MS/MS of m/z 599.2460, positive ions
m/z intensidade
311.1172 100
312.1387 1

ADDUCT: [2M+Na]+
NEUTRAL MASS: 288.1274
FORMULA: C16H17FN2O2
FRAGMENTS: 311.1172 C16H17FN2NaO2+
INSTRUMENT: Bruker timsTOF Pro 2
COLLISION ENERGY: 40 eV
CCS: 238.8
